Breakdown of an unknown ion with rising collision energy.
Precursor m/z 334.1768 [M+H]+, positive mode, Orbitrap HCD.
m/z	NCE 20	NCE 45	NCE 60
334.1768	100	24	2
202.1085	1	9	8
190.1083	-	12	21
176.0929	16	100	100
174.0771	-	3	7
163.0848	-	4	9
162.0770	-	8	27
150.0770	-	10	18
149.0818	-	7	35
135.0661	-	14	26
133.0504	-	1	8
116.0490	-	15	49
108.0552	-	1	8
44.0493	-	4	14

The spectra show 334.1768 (C18H20N7+) as the strongest signal at low energy, with 176.0929 (C8H10N5+) taking its place at high energy.
1. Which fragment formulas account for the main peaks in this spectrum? 190.1083 C9H12N5+; 176.0929 C8H10N5+; 162.0770 C7H8N5+; 150.0770 C6H8N5+; 135.0661 C6H7N4+; 116.0490 C8H6N+; 44.0493 C2H6N+
2. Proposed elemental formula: C18H19N7
3. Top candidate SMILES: Cn1cnc2ncnc(N3CCN(Cc4ccc(C#N)cc4)CC3)c21
4. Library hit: 4-{[4-(7-methyl-7H-purin-6-yl)piperazin-1-yl]methyl}benzonitrile
